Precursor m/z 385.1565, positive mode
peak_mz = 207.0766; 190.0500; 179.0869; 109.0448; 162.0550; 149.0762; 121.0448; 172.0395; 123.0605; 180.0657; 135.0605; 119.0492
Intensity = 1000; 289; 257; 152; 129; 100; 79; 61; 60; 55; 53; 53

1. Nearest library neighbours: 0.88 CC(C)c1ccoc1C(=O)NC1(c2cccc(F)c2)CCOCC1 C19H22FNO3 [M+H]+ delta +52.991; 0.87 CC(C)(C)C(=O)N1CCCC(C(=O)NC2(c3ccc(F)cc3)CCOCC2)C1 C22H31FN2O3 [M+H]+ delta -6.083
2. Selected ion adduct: [M+H]+
3. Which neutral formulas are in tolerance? C22H25O4P (+0.5 ppm), C21H21FN2O4 (+1.8 ppm), C19H26FO5P (-2.5 ppm); 55 CHNOPSFCl formulas within 5 ppm
4. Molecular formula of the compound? C21H21FN2O4
5. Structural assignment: CC1Oc2c(cccc2C(=O)NC2(c3ccc(F)cc3)CCOCC2)NC1=O
6. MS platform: Orbitrap ID-X
7. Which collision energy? merged NCE 15/20/60
